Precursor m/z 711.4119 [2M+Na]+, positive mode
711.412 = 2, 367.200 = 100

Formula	C20H28N2O3
Fragments	367.200 C20H28N2NaO3+
Instrument	Bruker timsTOF Pro 2
Collision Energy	stepped 20/40/60 eV
Ccs	266.0
